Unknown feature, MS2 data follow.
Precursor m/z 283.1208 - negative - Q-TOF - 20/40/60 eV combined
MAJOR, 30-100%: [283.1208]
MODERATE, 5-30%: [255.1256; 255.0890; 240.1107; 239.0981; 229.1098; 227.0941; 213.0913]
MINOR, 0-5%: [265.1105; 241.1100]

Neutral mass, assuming [M-H]-: 283.1208 + 1.0073 = 284.1281 Da.
Candidate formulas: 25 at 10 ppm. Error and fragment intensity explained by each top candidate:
C15H16N4O2 +2.6 ppm, 79%
C11H21FO7 +3.3 ppm, 59%
C15H24OS2 +4.3 ppm, 59%
Preferred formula C15H16N4O2 -- +2.6 ppm, RDBE 10, strongest fragment support.
Product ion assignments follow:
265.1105 C15H13N4O-, loss of water (H2O)
255.1256 C14H15N4O-, loss of carbon monoxide (CO)
255.0890 C13H11N4O2-, loss of ethylene (C2H4)
229.1098 C12H13N4O-, loss of C3H2O
227.0941 C12H11N4O-, loss of C3H4O
Spectrum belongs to 6-[(6-ethylpyrimidin-4-yl)amino]-2-methyl-3,4-dihydro-2H-1,4-benzoxazin-3-one (C15H16N4O2); structure given as CCc1cc(Nc2ccc3c(c2)NC(=O)C(C)O3)ncn1.
